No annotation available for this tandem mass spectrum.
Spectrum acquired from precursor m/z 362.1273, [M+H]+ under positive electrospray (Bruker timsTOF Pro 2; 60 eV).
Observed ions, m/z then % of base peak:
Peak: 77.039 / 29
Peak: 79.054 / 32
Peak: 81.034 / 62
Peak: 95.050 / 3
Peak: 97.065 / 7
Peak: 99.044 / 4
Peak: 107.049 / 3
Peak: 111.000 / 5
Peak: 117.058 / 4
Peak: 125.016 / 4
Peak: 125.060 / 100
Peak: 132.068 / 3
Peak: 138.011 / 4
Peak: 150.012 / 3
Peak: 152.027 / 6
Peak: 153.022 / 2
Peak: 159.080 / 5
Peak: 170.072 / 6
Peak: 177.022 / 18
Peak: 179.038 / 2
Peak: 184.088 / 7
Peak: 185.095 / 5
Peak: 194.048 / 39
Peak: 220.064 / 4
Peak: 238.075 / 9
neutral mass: 361.1193
precursor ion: C18H21ClN3O3+
fragments: 194.048 C9H9ClN3+, 125.060 C7H9O2+, 81.034 C5H5O+, 79.054 C6H7+, 77.039 C6H5+
diagnostic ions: 125.016 = chlorobenzyl; 77.039 = phenyl
formula: C18H20ClN3O3
rdbe: 10
groups: amide, alcohol, benzene ring, pyrazole, aryl chloride
smiles: O=C(Nc1cc(-c2ccc(Cl)cc2)nn1CCO)C1CC2CCC1O2
